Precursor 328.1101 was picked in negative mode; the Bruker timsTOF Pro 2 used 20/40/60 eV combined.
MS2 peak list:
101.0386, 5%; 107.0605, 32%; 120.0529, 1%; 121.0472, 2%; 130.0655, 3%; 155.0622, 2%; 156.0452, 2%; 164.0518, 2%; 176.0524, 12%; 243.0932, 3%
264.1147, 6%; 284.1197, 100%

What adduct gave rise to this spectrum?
[M-H]-
Molecular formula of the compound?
C17H16FN3O3
Structure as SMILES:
c1c2c(cc(F)c1C(=O)O)CCN(C(=O)c1cnc(C)nc1C)C2
